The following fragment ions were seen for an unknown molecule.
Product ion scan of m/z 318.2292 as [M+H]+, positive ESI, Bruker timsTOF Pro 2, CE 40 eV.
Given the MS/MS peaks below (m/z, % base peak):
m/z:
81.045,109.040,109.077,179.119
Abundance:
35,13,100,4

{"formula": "C17H27N5O", "smiles": "CCC(CC)n1nc(C(=O)N(C)Cc2cnn(CC)c2)cc1C"}
